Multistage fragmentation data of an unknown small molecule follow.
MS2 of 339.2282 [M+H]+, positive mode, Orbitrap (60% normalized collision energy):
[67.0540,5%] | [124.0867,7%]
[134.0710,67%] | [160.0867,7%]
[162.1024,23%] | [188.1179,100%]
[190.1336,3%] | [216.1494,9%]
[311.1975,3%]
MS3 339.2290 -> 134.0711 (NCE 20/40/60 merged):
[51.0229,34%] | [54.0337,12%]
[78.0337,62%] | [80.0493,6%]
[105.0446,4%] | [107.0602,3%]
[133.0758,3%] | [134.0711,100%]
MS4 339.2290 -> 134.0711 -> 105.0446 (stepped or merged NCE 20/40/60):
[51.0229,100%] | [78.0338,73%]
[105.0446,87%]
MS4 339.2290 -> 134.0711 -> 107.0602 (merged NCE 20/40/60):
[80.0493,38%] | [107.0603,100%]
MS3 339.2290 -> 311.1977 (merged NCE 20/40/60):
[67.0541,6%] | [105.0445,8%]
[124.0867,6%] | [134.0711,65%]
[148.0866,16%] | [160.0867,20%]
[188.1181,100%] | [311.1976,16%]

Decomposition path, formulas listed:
C19H27N6+ -(C12H19N3)-> C7H8N3+ -(CH3N)-> C6H5N2+
C19H27N6+ -(C12H19N3)-> C7H8N3+ -(CHN)-> C6H7N2+
C19H27N6+ -(C2H4)-> C17H23N6+
Formula: C19H26N6
Smiles: Cc1cnc(N(C)C2CCCN(c3cc(C4CCC4)ncn3)C2)nc1
